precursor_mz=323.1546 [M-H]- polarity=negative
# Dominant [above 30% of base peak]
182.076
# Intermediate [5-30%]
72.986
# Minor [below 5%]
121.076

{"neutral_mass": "324.1620", "formula": "C15H24N4O2S", "fragments": "182.076 C8H12N3S-", "groups": "alcohol, urea", "smiles": "O=C(Nc1nnc(C2CCCCC2)s1)NC1CCC(O)CC1", "instrument": "Bruker timsTOF Pro 2", "collision_energy": "40 eV", "ccs": "201.3"}
